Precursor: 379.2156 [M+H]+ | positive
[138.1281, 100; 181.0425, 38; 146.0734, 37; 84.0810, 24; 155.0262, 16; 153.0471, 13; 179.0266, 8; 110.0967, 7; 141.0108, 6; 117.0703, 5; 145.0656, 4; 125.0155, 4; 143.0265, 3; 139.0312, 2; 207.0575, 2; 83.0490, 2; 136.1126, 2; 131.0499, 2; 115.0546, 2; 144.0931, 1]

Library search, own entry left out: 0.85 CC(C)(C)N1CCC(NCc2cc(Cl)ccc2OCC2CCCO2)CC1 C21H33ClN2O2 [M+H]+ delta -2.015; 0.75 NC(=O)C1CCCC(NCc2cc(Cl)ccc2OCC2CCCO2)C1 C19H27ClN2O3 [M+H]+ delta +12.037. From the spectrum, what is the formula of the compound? C21H31ClN2O2. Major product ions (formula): 181.0425 C10H10ClO+, 138.1281 C9H16N+, 84.0810 C5H10N+. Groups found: secondary amine; tertiary amine; benzene ring; piperidine; aryl chloride. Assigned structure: Clc1ccc(OCC2CCCO2)c(CNC2CCN(CC3CC3)CC2)c1. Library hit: N-({5-chloro-2-[(oxolan-2-yl)methoxy]phenyl}methyl)-1-(cyclopropylmethyl)piperidin-4-amine. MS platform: Bruker timsTOF Pro 2. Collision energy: 40 eV. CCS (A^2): 189.0.
